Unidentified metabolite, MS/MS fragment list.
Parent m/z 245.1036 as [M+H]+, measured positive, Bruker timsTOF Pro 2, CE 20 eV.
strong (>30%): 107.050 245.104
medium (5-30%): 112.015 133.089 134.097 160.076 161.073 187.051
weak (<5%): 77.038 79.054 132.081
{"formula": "C12H12N4O2", "smiles": "Cc1cccc2c1CCN2C(=O)c1nc(=O)[nH][nH]1"}
